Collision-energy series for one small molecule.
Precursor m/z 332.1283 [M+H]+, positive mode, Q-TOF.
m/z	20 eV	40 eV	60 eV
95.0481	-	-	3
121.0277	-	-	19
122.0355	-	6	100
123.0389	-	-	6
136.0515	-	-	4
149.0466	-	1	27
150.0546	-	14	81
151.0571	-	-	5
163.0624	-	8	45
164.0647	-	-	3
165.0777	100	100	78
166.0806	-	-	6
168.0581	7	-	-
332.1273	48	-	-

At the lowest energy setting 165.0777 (C7H9N4O+) is the base peak; at the highest, 122.0355 (C5H4N3O+) is.
1. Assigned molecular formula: C16H18ClN5O
2. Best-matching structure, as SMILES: CN(C)c1ncc(NC(=O)N2CCc3cc(Cl)ccc3C2)cn1
